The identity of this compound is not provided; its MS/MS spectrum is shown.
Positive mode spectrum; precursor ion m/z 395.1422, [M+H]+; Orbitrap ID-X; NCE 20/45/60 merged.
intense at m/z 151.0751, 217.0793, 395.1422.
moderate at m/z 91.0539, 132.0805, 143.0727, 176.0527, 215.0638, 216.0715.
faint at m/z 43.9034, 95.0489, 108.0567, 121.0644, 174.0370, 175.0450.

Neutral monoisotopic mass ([M+H]+): 395.1422 - 1.0073 = 394.1349 Da
Mass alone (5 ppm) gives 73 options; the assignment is C22H22N2O3S, error -0.5 ppm, RDBE 13.
Fragment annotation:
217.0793 C12H13N2S+, loss of C10H10O3
216.0715 C12H12N2S+, loss of C10H11O3
176.0527 C10H10NS+, loss of C12H13NO3
151.0751 C9H11O2+, loss of C13H12N2OS
143.0727 C10H9N+, loss of C12H14NO3S
Structural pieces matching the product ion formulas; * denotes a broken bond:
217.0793 *N1CCc2cc(-c3csc(C)n3)ccc21
216.0715 *N1CCc2cc(-c3csc(C)n3)ccc21
176.0527 *c1ccc(-c2csc(C)n2)cc1*
151.0751 *Cc1cc(OC)cc(OC)c1
Structure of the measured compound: 2-(3,5-DIMETHOXYPHENYL)-1-[5-(2-METHYL-1,3-THIAZOL-4-YL)-2,3-DIHYDRO-1H-INDOL-1-YL]ETHAN-1-ONE, C22H22N2O3S, N1(C(=O)Cc2cc(OC)cc(OC)c2)CCc2cc(-c3csc(C)n3)ccc21.
